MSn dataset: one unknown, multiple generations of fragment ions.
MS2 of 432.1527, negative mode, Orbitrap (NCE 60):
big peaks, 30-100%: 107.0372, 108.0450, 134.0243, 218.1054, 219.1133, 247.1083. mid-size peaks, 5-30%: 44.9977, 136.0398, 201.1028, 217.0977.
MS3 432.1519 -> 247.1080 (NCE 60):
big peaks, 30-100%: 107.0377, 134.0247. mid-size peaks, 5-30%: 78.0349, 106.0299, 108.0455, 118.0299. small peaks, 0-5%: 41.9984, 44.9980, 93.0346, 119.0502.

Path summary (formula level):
C19H22N5O7- -(C6H7N3O4)-> C13H15N2O3-
adduct: [M+HCOO]-
formula: C18H21N5O5
smiles: Cc1noc(CNC(=O)N2CCC(C(=O)Nc3ccc4c(c3)OCO4)CC2)n1
